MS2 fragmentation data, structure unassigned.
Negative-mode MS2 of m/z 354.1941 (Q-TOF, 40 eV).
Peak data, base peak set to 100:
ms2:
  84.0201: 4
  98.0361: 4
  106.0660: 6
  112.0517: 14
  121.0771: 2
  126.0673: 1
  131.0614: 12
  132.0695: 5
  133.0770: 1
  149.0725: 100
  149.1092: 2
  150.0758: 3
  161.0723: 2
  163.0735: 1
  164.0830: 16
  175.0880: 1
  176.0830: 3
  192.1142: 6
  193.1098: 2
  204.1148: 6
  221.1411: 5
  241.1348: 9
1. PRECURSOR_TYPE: [M-H]-
2. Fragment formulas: 241.1348 C15H17N2O-; 164.0830 C8H10N3O-; 149.0725 C8H9N2O-; 131.0614 C8H7N2-; 112.0517 C4H6N3O-
3. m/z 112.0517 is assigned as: C4H6N3O-
4. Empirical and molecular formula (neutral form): C19H25N5O2
5. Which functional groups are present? amide; pyrrolidine
6. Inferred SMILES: CCn1c(C2C(C3CC3)CCN2C(=O)c2[nH]ccc2C2CC2)n[nH]c1=O
